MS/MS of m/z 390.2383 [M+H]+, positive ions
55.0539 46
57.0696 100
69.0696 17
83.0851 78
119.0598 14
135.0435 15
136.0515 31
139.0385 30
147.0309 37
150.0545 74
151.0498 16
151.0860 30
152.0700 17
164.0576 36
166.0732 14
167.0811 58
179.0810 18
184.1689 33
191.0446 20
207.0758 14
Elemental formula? C21H31N3O4
Substructures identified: amide, methoxy, benzene ring
Any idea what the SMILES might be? O=C(NN=Cc1ccc(OCC(N)=O)c(OC)c1)C1CCC(C(C)(C)C)CC1
Which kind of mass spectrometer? Orbitrap ID-X
Collision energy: NCE 60
